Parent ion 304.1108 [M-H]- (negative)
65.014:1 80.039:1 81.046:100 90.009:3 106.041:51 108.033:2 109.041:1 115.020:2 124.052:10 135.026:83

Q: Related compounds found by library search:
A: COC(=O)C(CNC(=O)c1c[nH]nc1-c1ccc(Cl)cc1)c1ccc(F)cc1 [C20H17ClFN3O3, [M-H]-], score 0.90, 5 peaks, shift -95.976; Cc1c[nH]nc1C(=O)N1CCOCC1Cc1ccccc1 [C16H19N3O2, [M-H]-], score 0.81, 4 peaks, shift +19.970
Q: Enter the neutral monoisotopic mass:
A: 305.1176
Q: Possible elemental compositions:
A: C15H16FN3O3 (+1.7 ppm), C15H16F5N (-7.3 ppm), C9H21ClFN3O5 (+8.8 ppm); 41 CHNOPSFCl formulas within 10 ppm
Q: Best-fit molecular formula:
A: C15H16FN3O3
Q: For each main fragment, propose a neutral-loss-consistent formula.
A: 135.026 C8H4FO-; 124.052 C5H6N3O-; 106.041 C5H4N3-
Q: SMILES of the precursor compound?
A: C(CNC(=O)c1cn[nH]c1C)(C(=O)OC)c1ccc(F)cc1
Q: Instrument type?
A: Bruker timsTOF Pro 2
Q: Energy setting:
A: 60 eV
Q: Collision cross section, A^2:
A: 176.4
